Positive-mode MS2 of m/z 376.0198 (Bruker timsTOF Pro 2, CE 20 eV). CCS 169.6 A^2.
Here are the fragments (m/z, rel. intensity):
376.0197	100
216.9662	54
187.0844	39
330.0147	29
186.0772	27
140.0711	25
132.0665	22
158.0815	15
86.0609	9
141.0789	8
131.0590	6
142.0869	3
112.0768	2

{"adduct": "[M+H]+", "neutral_mass": "375.0118", "precursor_ion": "C14H16BrFNO5+", "fragments": "330.0147 C13H14BrFNO3+; 216.9662 C8H7BrFO+; 187.0844 C8H13NO4+", "neutral_losses": "CH2O2 (formic acid (or H2O + CO)) to 330.0147", "formula": "C14H15BrFNO5", "rdbe": "7", "groups": "carboxylic acid; amide; benzene ring; morpholine; aryl fluoride; aryl bromide", "smiles": "CC(Oc1ccc(F)cc1Br)C(=O)N1CCOC(C(=O)O)C1", "name": "4-[2-(2-bromo-4-fluorophenoxy)propanoyl]morpholine-2-carboxylic acid"}
